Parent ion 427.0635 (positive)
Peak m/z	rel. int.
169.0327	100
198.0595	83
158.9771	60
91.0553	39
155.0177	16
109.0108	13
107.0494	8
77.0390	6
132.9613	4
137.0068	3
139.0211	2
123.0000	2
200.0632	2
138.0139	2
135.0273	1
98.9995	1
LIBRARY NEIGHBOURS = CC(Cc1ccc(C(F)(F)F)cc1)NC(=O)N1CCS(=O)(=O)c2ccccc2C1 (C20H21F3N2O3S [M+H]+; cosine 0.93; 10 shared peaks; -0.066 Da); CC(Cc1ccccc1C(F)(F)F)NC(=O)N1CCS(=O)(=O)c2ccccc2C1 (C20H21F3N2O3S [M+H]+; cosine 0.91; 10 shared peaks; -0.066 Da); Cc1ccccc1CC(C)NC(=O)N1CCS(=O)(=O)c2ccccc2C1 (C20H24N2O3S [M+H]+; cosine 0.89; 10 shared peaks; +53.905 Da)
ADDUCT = [M+H]+
NEUTRAL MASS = 426.0572
FORMULA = C19H20Cl2N2O3S
PRECURSOR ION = C19H21Cl2N2O3S+
SMILES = CC(Cc1c(Cl)cccc1Cl)NC(=O)N1CCS(=O)(=O)c2ccccc2C1
INSTRUMENT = Bruker timsTOF Pro 2
COLLISION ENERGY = 60 eV
CCS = 265.3
